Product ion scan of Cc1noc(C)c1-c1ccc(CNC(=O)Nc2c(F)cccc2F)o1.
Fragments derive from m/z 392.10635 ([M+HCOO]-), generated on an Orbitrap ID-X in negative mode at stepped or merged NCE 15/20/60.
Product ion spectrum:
short, 0-5%	150.02266 151.03046 164.07073 326.09370 [C17H13FN3O3-]
medium, 5-30%	44.99766 122.06047 [C7H8NO-] 191.08168 [C10H11N2O2-] 303.09400
tall, 30-100%	128.03098 346.09995 [C17H14F2N3O3-]
